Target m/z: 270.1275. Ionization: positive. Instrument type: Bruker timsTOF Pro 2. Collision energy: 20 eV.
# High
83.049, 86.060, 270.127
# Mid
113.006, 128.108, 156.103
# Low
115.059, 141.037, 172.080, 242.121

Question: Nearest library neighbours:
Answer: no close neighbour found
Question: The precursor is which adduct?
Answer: [M+H]+
Question: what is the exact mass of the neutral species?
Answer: 269.1198
Question: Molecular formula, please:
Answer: C12H19N3O2S
Question: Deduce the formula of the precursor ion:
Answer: C12H20N3O2S+
Question: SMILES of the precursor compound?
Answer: CCc1nnsc1C(=O)N(CC)CC1CCOC1
Question: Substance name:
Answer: N,4-diethyl-N-[(oxolan-3-yl)methyl]-1,2,3-thiadiazole-5-carboxamide
